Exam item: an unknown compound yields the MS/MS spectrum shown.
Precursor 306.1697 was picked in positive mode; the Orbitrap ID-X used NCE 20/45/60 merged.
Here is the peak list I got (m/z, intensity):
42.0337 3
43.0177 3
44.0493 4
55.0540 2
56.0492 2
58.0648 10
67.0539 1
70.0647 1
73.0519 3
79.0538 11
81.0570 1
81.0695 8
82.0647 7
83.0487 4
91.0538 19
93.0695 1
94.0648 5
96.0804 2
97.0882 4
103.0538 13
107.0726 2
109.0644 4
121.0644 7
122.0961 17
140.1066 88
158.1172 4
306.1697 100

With [M+H]+ as the ion type, we get M = 306.1697 - 1.0073 = 305.1624.
Even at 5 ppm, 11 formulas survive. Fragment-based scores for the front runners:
C15H25F2NOS -0.2 ppm, 93%
C17H23NO4 -0.9 ppm, 100%
C11H24N5O3P +2.4 ppm, 94%
C10H23N7O2S -3.2 ppm, 94%
C10H20FN7O3 +4.1 ppm, 94%
Looks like C17H23NO4 is the answer: fragments fit, -0.9 ppm, RDBE 7.
Formulas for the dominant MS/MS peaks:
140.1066 C8H14NO+, loss of C9H10O3
122.0961 C8H12N+, loss of C9H12O4
103.0538 C8H7+, loss of C9H17NO4
91.0538 C7H7+, loss of C10H17NO4; benzyl/tropylium
81.0695 C6H9+, loss of C11H15NO4
79.0538 C6H7+, loss of C11H17NO4
58.0648 C3H8N+, loss of C14H16O4
Explained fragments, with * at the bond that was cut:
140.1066 *C1CC2CC(O)C(C1)N2C
122.0961 *C1CC2CC(*)C(C1)N2C
103.0538 *CC(*)c1ccccc1
91.0538 *C(*)c1ccccc1
Structure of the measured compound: anisodamine, C17H23NO4, CN1C2CC(OC(=O)C(CO)c3ccccc3)CC1C(O)C2.
From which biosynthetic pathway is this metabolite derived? Alkaloids / Ornithine alkaloids
Natural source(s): Hyoscyamus albus, Anisodus tanguticus, Duboisia myoporoides, among others
